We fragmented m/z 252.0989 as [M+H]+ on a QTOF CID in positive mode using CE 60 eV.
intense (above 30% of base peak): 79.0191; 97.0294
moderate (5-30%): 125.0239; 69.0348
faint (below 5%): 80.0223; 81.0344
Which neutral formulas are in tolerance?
C11H13N3O4 (+4.1 ppm), C6H14ClN7O2 (+7.5 ppm), C11H14ClN5 (-8.6 ppm), C6H13F4N3O3 (+9.2 ppm); 16 CHNOPSFCl formulas within 10 ppm
Q: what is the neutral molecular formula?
C11H13N3O4
Q: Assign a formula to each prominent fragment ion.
125.0239 C6H5O3+, 97.0294 C5H5O2+, 81.0344 C5H5O+, 79.0191 C5H3O+, 69.0348 C4H5O+
In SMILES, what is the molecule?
c1cc(C(=O)OCC)oc1CNc1nnc(C)o1
